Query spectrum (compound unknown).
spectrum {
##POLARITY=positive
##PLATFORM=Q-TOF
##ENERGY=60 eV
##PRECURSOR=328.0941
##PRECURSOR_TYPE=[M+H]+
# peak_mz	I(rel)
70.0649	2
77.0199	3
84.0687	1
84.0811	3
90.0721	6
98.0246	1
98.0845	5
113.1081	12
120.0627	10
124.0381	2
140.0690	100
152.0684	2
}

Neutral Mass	327.0864
Fragments	140.0690 C5H9F3N+; 120.0627 C5H8F2N+; 113.1081 C6H13N2+
Formula	C11H16F3N3O3S
Groups	tertiary amine; sulfonamide; piperazine; trifluoromethyl
Smiles	CC(N1CCN(S(=O)(=O)Cc2ccon2)CC1)C(F)(F)F
